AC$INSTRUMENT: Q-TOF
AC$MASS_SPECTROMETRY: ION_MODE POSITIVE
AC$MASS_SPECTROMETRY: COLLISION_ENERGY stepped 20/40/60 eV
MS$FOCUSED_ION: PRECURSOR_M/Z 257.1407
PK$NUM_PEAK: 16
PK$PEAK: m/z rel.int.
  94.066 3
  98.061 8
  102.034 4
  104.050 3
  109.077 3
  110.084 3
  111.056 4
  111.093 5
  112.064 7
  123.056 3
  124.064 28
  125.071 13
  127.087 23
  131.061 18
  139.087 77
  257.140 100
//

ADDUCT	[M+H]+
FORMULA	C14H16N4O
SMILES	C(#N)c1ccc(NCc2c(C)nn(C)c2OC)cc1
NAME	4-{[(5-methoxy-1,3-dimethyl-1H-pyrazol-4-yl)methyl]amino}benzonitrile
